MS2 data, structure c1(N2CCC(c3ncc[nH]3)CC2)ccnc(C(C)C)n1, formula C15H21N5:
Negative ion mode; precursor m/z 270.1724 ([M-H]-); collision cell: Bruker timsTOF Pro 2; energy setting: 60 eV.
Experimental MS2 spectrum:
DOMINANT [above 30% of base peak] | 106.054 [C6H6N2-] 121.076 [C7H9N2-] 136.088 [C7H10N3-]
INTERMEDIATE [5-30%] | 91.030 [C5H3N2-] 119.061 [C7H7N2-] 120.056 [C6H6N3-] 134.072 [C7H8N3-]
MINOR [below 5%] | 67.031 [C3H3N2-] 92.026 [C4H2N3-] 94.042 [C4H4N3-] 105.046 [C6H5N2-] 107.049 [C5H5N3-]
Collision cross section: 171.8
